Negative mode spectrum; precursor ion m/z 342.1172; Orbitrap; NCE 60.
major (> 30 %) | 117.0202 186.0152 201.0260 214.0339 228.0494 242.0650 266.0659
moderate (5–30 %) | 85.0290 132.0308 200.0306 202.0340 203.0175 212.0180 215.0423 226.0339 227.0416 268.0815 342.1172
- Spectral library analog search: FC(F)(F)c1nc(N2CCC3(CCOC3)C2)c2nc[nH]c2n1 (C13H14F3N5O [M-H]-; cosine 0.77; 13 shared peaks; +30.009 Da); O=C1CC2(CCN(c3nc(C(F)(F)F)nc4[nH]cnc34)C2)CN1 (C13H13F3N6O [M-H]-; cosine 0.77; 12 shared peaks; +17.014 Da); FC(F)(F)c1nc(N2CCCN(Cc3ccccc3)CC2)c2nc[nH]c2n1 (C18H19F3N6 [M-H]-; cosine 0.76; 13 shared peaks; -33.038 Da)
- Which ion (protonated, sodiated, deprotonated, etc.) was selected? [M-H]-
- Which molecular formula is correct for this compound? C14H16F3N5O2
- What's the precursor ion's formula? C14H15F3N5O2-
- Functional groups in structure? morpholine, imidazole, pyrimidine, trifluoromethyl
- Assigned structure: FC(F)(F)c1nc(N2CCOC3(CCCOC3)C2)c2[nH]cnc2n1
